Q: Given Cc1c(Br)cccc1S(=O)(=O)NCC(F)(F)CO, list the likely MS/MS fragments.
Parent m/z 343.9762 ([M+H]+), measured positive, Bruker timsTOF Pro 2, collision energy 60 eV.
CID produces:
dominant (> 30 %) | 89.0387 [C7H5+] 90.0470
intermediate (5–30 %) | 94.0470 [C3H6F2N+] 168.9622 168.9676 170.9628
minor (≤ 5 %) | 74.0424 94.0434
CCS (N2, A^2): 160.0
